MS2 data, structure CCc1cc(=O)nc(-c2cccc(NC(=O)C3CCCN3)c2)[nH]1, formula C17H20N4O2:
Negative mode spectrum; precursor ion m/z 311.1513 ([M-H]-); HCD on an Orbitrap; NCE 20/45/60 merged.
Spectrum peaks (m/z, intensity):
- BIG PEAKS (over 30%): 214.0982 [C12H12N3O-], 311.1509 [C17H19N4O2-]
- MID-SIZE PEAKS (5 to 30%): 213.0903 [C12H11N3O-]
- SMALL PEAKS (up to 5%): 117.0454 [C7H5N2-], 199.0745 [C11H9N3O-], 240.0775 [C13H10N3O2-]
